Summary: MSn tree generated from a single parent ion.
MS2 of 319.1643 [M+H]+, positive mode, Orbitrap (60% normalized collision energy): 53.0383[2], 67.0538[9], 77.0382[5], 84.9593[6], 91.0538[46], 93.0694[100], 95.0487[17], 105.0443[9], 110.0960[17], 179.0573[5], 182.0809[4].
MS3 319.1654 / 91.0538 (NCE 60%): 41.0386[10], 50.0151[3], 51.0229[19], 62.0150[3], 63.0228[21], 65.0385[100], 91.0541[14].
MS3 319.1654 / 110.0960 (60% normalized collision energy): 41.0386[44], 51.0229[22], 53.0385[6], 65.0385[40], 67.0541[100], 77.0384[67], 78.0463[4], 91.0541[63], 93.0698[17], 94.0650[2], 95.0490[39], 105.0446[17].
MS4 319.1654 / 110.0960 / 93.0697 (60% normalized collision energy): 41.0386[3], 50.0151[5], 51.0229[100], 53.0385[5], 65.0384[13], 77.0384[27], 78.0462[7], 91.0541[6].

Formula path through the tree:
C17H23N2O4+, minus C10H16N2O4 gives C7H7+
C17H23N2O4+, minus C10H11NO4 gives C7H12N+, minus H3N gives C7H9+
- Based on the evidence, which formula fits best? C17H22N2O4
- Output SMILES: O(C)c1c(OC)cc(NC(=O)N2C3C=CCC2CC3)cc1OC
